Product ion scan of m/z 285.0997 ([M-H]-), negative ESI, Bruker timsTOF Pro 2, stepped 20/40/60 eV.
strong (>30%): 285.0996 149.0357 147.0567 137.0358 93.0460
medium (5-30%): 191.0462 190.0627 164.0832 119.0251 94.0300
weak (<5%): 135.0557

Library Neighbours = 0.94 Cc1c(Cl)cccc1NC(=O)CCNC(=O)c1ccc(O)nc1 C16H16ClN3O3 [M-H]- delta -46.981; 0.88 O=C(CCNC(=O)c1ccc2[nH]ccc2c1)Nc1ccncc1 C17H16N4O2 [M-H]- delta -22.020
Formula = C14H14N4O3
Fragments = 190.0627 C9H8N3O2-, 164.0832 C8H10N3O-, 149.0357 C7H5N2O2-, 147.0567 C8H7N2O-, 137.0358 C6H5N2O2-, 119.0251 C6H3N2O-, 94.0300 C5H4NO-, 93.0460 C5H5N2-
Smiles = O=C(CCNC(=O)c1ccc(O)nc1)Nc1ccncc1
Name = 3-[(6-hydroxypyridin-3-yl)formamido]-N-(pyridin-4-yl)propanamide
